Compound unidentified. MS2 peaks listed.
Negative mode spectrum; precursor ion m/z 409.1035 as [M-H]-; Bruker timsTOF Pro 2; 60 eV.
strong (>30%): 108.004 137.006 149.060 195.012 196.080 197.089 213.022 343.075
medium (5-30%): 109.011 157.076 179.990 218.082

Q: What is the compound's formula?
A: C19H20F2N2O4S
Q: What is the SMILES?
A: COC(=O)c1cccc(S(=O)(=O)Nc2ccc3c(c2)CN(CC(F)F)C3)c1C
